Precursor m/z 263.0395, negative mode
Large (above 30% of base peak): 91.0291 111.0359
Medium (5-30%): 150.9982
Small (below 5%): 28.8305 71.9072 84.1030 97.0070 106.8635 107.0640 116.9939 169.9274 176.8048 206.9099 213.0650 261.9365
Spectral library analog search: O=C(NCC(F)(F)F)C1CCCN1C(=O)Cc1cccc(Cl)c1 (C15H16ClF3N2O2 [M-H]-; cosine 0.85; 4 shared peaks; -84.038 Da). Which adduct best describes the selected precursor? [M-H]-. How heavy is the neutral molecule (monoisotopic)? 264.0466. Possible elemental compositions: C13H10ClFN2O (+0.8 ppm), C10H10F2O6 (+8.5 ppm), C8H12F4O3S (+9.3 ppm); 37 CHNOPSFCl formulas within 10 ppm. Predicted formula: C13H10ClFN2O. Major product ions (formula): 111.0359 C5H4FN2-, 91.0291 C5H3N2-. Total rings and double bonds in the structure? 9. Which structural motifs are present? amide, benzene ring, pyridine, aryl fluoride, aryl chloride. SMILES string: O=C(Cc1cccc(Cl)c1)Nc1ccncc1F. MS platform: Bruker timsTOF Pro 2. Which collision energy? 60 eV. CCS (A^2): 158.8.
